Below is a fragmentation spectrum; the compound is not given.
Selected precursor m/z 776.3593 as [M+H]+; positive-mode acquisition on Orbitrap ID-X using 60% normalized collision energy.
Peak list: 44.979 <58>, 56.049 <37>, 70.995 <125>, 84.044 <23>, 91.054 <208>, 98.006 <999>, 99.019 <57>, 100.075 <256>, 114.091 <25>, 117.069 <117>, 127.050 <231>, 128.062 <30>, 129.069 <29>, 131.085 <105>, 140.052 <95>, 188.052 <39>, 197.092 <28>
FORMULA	C40H53N7O5S2
SMILES	CC(C)c1nc(CN(C)C(=O)NC(CCN2CCOCC2)C(=O)NC(CCC(Cc2ccccc2)NC(=O)OCc2cncs2)Cc2ccccc2)cs1
NAME	Cobicistat
